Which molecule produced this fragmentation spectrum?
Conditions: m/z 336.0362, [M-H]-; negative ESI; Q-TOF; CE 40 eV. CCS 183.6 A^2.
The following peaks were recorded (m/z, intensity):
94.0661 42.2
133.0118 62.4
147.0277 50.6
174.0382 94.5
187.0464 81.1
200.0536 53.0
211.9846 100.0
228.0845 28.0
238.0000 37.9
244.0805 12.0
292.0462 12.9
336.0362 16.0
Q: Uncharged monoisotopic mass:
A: 337.0442
Q: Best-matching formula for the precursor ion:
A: C15H14NO4S2-
Q: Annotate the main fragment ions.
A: 292.0462 C14H14NO2S2-, 238.0000 C10H8NO2S2-, 211.9846 C8H6NO2S2-, 133.0118 C8H5S-, 94.0661 C6H8N-
Q: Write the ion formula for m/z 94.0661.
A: C6H8N-
Q: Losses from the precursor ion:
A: CO2 (carbon dioxide) to 292.0462
Q: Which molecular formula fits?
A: C15H15NO4S2
Q: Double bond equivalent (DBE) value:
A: 9
Q: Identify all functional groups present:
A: carboxylic acid; sulfonamide; benzene ring; pyrrolidine; thiophene
Q: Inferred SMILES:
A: C1(C(=O)O)CC2CCC1N2S(=O)(=O)c1csc2ccccc12
